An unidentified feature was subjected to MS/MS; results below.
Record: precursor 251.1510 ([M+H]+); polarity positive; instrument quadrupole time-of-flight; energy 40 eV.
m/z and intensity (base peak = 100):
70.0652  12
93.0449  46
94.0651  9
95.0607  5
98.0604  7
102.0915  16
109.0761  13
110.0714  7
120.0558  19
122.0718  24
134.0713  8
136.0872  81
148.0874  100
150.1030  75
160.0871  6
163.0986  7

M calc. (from [M+H]+): 251.1510 - 1.0073 = 250.1437 Da
My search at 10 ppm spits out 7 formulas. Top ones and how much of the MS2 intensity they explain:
C9H19FN4O3 -1.6 ppm, 8%
C12H18N4O2 +3.0 ppm, 100%
C10H23N2O3P -3.6 ppm, 10%
C7H19ClN8 +6.4 ppm, 10%
Result: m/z 160.0871 explained (C9H10N3+, C12H18N4O2); not explained (C7H19ClN8).
Final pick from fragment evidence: C12H18N4O2, at +3.0 ppm, RDBE 6.
Consistent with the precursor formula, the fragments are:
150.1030 C8H12N3+, loss of C4H7NO2
148.0874 C8H10N3+, loss of C4H9NO2
136.0872 C7H10N3+, loss of C5H9NO2
122.0718 C6H8N3+, loss of C6H11NO2
93.0449 C5H5N2+, loss of C7H14N2O2
Fragment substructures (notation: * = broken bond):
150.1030 *CCN(C*)c1nccc(C)n1
148.0874 *CCN(C*)c1nccc(C)n1
93.0449 *c1nccc(C)n1
Identified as COCCN1CCN(c2nccc(C)n2)CC1=O (molecular formula C12H18N4O2).
